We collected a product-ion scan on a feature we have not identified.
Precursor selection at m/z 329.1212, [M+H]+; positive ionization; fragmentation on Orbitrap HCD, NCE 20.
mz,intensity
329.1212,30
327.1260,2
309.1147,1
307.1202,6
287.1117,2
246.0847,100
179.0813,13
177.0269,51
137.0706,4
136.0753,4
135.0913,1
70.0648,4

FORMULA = C14H15F3N4O2
NAME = 5-METHYL-3-{1-[1-METHYL-3-(TRIFLUOROMETHYL)-1H-PYRAZOLE-5-CARBONYL]PYRROLIDIN-2-YL}-1,2-OXAZOLE
SMILES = C(F)(F)(F)c1cc(C(=O)N2CCCC2c2cc(C)on2)n(C)n1
